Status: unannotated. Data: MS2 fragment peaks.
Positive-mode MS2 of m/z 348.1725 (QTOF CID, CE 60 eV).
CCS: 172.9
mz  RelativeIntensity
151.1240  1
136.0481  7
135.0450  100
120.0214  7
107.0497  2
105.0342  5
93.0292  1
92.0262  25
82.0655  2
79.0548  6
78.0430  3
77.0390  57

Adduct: [M+H]+
Neutral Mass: 347.1645
Precursor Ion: C18H23FN3O3+
Diagnostic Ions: 77.0390 = phenyl
Formula: C18H22FN3O3
Name: 2-fluoro-1-{4-[5-(2-methoxyphenyl)-1,2,4-oxadiazol-3-yl]piperidin-1-yl}-2-methylpropan-1-one
Smiles: COc1ccccc1-c1nc(C2CCN(C(=O)C(C)(C)F)CC2)no1
